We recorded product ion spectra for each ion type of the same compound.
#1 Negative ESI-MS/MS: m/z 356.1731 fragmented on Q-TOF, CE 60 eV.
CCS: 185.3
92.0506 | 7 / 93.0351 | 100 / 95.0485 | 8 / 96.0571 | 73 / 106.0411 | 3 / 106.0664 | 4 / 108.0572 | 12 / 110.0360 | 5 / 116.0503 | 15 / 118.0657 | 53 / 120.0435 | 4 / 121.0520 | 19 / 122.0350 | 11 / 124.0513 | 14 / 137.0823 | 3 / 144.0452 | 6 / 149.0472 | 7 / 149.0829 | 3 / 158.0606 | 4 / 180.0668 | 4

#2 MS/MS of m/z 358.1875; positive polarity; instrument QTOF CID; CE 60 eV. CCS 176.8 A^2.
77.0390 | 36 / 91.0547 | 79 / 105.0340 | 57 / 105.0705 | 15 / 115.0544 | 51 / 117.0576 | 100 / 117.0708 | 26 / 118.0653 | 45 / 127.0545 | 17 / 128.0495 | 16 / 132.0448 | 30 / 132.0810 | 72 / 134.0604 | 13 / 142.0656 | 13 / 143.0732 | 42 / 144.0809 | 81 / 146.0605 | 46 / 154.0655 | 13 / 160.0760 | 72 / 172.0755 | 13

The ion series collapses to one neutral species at 357.1804 from 356.1731 as [M-H]-; 357.1802 from 358.1875 as [M+H]+.
- Formula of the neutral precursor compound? C18H23N5O3
- Key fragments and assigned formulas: from the [M+H]+ precursor, 160.0760 C10H10NO+, 144.0809 C10H10N+, 132.0810 C9H10N+, 117.0576 C8H7N+, 105.0340 C7H5O+
- Assigned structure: Cc1n[nH]c(C2CN(C(=O)c3ccccc3N3CCOCC3)CCO2)n1
- Substance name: 2-(3-methyl-1H-1,2,4-triazol-5-yl)-4-[2-(morpholin-4-yl)benzoyl]morpholine
